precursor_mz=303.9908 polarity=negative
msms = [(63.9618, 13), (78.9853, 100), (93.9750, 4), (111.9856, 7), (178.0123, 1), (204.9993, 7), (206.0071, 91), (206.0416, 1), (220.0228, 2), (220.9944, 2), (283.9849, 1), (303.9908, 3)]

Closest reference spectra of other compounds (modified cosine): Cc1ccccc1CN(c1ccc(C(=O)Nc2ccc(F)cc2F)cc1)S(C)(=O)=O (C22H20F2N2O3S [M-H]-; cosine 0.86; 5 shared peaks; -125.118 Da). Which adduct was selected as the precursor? [M-H]-. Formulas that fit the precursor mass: C6H10ClF2N5OS2 (-0.9 ppm), C11H9F2NO3S2 (-3.7 ppm), C8H11Cl2F2N3OS (+4.2 ppm); 36 CHNOPSFCl formulas within 5 ppm. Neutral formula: C11H9F2NO3S2. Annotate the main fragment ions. 204.9993 C10H4FNOS-, 93.9750 C4NS-, 78.9853 CH3O2S-, 63.9618 O2S-. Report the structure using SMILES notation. CS(=O)(=O)Nc1sccc1Oc1ccc(F)cc1F. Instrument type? Orbitrap ID-X. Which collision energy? 30% (normalized).
